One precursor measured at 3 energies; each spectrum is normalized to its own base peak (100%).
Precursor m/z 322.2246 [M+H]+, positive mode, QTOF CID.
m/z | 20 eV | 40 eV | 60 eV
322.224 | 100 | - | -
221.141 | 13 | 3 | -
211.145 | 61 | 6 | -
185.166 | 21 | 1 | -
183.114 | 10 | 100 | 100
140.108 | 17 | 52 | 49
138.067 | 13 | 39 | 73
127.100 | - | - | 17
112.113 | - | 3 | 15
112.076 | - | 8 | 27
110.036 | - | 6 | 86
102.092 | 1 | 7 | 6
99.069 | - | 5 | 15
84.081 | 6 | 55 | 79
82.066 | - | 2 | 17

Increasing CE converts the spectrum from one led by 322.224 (C16H28N5O2+) to one led by 183.114 (C9H15N2O2+).
Q: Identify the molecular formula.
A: C16H27N5O2
Q: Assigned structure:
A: CCn1cc(NC(=O)N2CCC(N3CCOC(C)C3)CC2)cn1
Q: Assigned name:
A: N-(1-ethyl-1H-pyrazol-4-yl)-4-(2-methylmorpholin-4-yl)piperidine-1-carboxamide
